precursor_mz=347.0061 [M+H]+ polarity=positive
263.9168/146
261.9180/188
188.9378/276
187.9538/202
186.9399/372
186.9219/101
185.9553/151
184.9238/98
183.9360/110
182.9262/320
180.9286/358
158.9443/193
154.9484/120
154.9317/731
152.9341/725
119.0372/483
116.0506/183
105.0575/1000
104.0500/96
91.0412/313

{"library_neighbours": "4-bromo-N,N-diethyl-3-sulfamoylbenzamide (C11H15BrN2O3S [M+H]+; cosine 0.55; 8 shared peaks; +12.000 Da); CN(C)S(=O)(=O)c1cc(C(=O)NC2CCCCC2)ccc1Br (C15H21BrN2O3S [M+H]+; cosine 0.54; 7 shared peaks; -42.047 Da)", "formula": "C12H15BrN2O3S", "precursor_ion": "C12H16BrN2O3S+", "fragments": "261.9180 C7H5BrNO3S+; 180.9286 C7H2BrO+; 154.9484 C6H4Br+; 152.9341 C6H2Br+", "smiles": "CN(C(=O)c1ccc(Br)c(S(N)(=O)=O)c1)C1CCC1", "name": "4-bromo-N-cyclobutyl-N-methyl-3-sulfamoylbenzamide", "instrument": "Bruker timsTOF Pro 2", "collision_energy": "60 eV", "ccs": "169.2"}
